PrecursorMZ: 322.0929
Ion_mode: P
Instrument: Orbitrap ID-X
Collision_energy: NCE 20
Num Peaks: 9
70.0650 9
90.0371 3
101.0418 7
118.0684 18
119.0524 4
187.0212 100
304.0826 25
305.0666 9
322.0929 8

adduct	[M+H]+
formula	C16H19NO2S2
smiles	CSCCC(O)CNC(=O)c1ccc(-c2ccsc2)cc1
name	N-[2-hydroxy-4-(methylsulfanyl)butyl]-4-(thiophen-3-yl)benzamide
